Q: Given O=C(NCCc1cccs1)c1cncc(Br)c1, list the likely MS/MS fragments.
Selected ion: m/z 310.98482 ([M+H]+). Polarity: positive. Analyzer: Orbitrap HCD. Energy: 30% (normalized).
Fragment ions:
mz_array: [310.98492, 212.96590, 200.96576, 183.93926, 111.02612]
intensity_array: [7, 3, 15, 9, 100]
